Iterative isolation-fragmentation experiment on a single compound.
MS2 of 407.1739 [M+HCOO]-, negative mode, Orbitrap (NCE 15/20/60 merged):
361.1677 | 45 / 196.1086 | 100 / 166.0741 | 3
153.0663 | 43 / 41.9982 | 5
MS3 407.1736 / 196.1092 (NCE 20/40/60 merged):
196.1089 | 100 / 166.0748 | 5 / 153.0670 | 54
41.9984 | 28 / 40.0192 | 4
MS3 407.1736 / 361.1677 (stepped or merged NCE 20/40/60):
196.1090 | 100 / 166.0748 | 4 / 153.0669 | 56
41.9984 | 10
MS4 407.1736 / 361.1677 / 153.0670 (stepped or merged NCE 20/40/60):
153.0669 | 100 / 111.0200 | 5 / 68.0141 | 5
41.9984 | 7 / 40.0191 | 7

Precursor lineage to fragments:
C19H24FN4O5-, minus C10H10FNO3 gives C9H14N3O2-
C19H24FN4O5-, minus CH2O2 gives C18H22FN4O3-, minus C11H13FN2O gives C7H9N2O2-
Question: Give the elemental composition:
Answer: C18H23FN4O3
Question: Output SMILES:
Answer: Fc1cc(NC(=O)N2CCC3(C2)NC(=O)N(C(C)C)C3=O)ccc1CC
